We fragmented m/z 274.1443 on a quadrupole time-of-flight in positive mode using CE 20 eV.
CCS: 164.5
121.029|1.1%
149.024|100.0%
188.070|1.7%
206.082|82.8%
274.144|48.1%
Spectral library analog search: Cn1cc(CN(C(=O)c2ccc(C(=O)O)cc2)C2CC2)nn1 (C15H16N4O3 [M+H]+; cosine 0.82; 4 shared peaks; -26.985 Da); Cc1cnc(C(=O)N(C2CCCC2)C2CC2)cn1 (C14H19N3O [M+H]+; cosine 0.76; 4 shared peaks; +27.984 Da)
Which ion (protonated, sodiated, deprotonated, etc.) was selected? [M+H]+
Which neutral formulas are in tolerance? C16H19NO3 (+1.9 ppm), C10H20N5O2P (+5.7 ppm), C11H19F4NO2 (+6.7 ppm); 13 CHNOPSFCl formulas within 10 ppm
What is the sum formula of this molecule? C16H19NO3
Formula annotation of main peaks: 206.082 C11H12NO3+; 149.024 C8H5O3+
Write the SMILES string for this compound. N(CC=C)(C(=O)c1cccc(C(=O)O)c1)C1CCCC1
